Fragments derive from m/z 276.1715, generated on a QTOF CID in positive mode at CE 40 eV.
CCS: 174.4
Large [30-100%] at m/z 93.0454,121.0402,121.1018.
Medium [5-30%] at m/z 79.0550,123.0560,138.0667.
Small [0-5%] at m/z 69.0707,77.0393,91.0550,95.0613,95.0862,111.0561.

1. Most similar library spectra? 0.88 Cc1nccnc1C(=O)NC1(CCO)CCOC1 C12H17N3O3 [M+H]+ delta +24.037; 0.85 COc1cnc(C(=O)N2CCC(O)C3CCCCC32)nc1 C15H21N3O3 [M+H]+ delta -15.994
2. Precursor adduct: [M+H]+
3. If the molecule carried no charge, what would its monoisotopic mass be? 275.1634
4. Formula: C15H21N3O2
5. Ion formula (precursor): C15H22N3O2+
6. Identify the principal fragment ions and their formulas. 138.0667 C6H8N3O+; 123.0560 C6H7N2O+; 121.1018 C9H13+; 121.0402 C6H5N2O+; 95.0862 C7H11+; 93.0454 C5H5N2+; 79.0550 C6H7+; 77.0393 C6H5+
7. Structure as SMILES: NC(=O)c1cccc(NC(=O)CCC2CCCCC2)n1
